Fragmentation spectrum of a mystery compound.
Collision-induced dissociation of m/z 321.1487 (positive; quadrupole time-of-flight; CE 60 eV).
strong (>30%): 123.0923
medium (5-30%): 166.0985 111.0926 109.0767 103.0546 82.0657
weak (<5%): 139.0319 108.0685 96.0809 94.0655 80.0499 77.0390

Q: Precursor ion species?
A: [M+H]+
Q: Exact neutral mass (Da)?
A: 320.1404
Q: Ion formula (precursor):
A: C16H22ClN4O+
Q: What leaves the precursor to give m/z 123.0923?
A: C9H11ClN2O
Q: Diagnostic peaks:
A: 77.0390 = phenyl
Q: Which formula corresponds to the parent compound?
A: C16H21ClN4O
Q: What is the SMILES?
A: Cc1nn(C)c(C)c1CNC(=O)NC(C)c1ccc(Cl)cc1
